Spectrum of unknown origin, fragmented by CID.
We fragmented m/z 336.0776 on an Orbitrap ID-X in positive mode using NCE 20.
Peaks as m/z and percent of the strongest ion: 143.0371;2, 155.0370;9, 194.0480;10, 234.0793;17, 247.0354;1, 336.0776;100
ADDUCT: [M+H]+
NEUTRAL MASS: 335.0705
PRECURSOR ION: C15H16Cl2N5+
FORMULA: C15H15Cl2N5
GROUPS: nitrile, pyridine, pyrazole, aryl chloride
SMILES: Cc1nc(N2CC(Cn3cc(Cl)cn3)C2)c(C#N)c(C)c1Cl
